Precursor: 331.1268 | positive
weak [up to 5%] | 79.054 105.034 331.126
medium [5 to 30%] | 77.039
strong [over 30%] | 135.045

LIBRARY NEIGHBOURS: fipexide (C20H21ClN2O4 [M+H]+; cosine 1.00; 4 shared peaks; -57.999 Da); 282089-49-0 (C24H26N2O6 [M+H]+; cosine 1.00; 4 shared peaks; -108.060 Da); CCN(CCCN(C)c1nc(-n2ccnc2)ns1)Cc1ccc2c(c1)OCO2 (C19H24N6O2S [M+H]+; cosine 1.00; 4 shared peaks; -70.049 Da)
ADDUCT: [M+H]+
CANDIDATE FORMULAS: C15H17F3N2O3 (+1.2 ppm), C18H16F2N2O2 (+4.7 ppm), C14H23N2O3PS (+8.6 ppm), C18H22N2S2 (-8.8 ppm), C11H24Cl2N4O3 (-9.2 ppm); 65 CHNOPSFCl formulas within 10 ppm
FORMULA: C15H17F3N2O3
FRAGMENTS: 135.045 C8H7O2+, 105.034 C7H5O+, 77.039 C6H5+
NAME: (3S,4S)-N-[(1,3-dioxaindan-5-yl)methyl]-N-methyl-4-(trifluoromethyl)pyrrolidine-3-carboxamide
SMILES: C(c1ccc2c(c1)OCO2)N(C)C(=O)C1CNCC1C(F)(F)F
INSTRUMENT: Bruker timsTOF Pro 2
COLLISION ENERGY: stepped 20/40/60 eV
CCS: 170.9
